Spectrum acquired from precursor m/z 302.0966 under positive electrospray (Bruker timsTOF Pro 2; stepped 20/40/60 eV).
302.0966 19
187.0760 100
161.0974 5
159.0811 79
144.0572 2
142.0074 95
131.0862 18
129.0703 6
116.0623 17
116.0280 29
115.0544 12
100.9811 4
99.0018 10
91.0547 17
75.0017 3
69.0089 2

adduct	[M+H]+
formula	C15H15N3O2S
groups	amide, benzene ring, furan
smiles	Cc1cc(C)cc2occ(CC(=O)Nc3nnc(C)s3)c12
name	2-(4,6-dimethyl-1-benzofuran-3-yl)-N-(5-methyl-1,3,4-thiadiazol-2-yl)acetamide
